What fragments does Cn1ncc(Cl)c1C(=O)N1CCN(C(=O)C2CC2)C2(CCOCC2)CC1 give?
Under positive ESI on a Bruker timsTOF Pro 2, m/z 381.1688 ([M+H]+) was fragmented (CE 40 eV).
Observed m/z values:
mz,intensity,formula
81.071,9,C6H9+
93.071,6,C7H9+
112.077,16,C6H10NO+
143.001,15,C5H4ClN2O+
185.060,8,
186.044,100,C7H9ClN3O+
203.071,20,
215.070,10,
CCS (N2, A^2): 180.9
